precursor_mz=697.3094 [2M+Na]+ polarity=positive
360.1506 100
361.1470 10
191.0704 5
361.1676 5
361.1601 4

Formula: C17H21F2N3O2
Instrument: Bruker timsTOF Pro 2
Collision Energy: 60 eV
Ccs: 258.5
